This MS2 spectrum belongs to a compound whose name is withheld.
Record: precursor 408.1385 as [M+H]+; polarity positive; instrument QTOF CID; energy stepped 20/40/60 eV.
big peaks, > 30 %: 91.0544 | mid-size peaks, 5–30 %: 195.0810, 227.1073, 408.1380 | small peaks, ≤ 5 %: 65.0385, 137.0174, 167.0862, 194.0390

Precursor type [M+H]+; M(neutral) = 408.1385 - 1.0073 = 407.1312 Da.
10 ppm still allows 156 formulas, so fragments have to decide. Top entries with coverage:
C15H21N9OS2 +0.4 ppm, 100%
C17H16F3N7O2 -1.3 ppm, 100%
C22H21N3O3S +2.1 ppm, 100%
Fragment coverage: C22H21N3O3S equals C15H21N9OS2. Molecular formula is C22H21N3O3S (+2.1 ppm, RDBE 14).
Peak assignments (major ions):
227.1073 C15H15O2+, loss of C7H7N3OS
195.0810 C14H11O+, loss of C8H11N3O2S
91.0544 C7H7+, loss of C15H15N3O3S; benzyl/tropylium
Possible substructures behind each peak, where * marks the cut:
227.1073 *Cc1ccc(OCc2ccccc2)c(OC)c1
195.0810 *Cc1ccc(OCc2ccccc2)c(*)c1
91.0544 *Cc1ccccc1
Note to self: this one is COc1cc(CNC(=O)Cc2cn3ccsc3n2)ccc1OCc1ccccc1, C22H21N3O3S.
